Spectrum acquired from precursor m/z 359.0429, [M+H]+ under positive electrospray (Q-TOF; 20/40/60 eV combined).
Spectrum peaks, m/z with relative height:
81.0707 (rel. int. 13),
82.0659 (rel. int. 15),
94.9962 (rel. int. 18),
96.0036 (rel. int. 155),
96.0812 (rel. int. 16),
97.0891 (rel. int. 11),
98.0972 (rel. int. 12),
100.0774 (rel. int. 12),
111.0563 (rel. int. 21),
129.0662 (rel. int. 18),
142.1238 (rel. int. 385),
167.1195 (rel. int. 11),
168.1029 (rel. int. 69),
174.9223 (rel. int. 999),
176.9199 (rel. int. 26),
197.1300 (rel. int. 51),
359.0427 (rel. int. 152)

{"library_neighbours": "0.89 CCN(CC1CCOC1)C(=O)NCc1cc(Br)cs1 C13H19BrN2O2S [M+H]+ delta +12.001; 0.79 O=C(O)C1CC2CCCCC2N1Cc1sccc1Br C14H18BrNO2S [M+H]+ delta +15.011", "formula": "C14H19BrN2O2S", "fragments": "174.9223 C5H4BrS+; 142.1238 C8H16NO+; 96.0036 C5H4S+", "smiles": "CC1(C2CC2)CN(C(=O)NCc2ccc(Br)s2)CCO1"}
